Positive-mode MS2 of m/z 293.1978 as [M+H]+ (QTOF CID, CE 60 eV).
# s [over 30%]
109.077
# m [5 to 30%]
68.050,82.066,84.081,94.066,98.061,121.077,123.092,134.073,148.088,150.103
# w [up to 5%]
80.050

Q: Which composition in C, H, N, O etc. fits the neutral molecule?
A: C15H24N4O2
Q: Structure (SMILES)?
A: Cc1n[nH]c(C)c1C1COCCN1CC(=O)N(C)C1CC1
